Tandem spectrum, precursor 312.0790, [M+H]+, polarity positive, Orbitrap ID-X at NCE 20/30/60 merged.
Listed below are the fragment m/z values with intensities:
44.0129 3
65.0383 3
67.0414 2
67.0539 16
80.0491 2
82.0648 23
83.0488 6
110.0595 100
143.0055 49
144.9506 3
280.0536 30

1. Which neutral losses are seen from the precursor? CH4O (methanol) to 280.0536
2. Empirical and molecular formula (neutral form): C15H15ClFNO3
3. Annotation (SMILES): COC(CNC(=O)Cc1c(F)cccc1Cl)c1ccco1
